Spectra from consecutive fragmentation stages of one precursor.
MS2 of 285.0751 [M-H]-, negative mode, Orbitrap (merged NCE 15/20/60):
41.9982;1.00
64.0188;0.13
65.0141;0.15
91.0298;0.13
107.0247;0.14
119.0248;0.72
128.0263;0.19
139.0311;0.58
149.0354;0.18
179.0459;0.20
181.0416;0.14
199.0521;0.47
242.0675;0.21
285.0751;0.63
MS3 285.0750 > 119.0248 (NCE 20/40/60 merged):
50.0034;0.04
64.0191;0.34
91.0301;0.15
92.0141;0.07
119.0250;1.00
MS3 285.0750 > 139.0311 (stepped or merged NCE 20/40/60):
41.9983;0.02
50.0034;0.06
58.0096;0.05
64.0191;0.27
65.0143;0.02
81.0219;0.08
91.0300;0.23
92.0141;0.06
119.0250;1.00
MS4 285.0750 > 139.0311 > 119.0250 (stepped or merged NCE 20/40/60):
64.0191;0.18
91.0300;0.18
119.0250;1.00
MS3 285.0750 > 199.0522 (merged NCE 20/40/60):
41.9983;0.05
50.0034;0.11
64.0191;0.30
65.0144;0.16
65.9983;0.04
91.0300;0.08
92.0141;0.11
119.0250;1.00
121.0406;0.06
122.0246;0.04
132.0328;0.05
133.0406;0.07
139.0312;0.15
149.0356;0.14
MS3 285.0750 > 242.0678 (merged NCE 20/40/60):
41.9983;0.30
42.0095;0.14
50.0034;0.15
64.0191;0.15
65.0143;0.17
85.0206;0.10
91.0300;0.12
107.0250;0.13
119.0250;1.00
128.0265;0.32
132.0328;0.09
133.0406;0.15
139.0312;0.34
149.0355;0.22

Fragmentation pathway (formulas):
C9H10FN6O4- -(C3H6N4O3)-> C6H4FN2O- -(FH)-> C6H3N2O-
C9H10FN6O4- -(CH2N4O)-> C8H8FN2O3-
C9H10FN6O4- -(CHNO)-> C8H9FN5O3-
{"formula": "C9H11FN6O4", "name": "3'-Azido-3'-deoxy-5-fluorocytidine", "smiles": "[N-]=[N+]=NC1C(CO)OC(n2cc(F)c(N)nc2=O)C1O"}
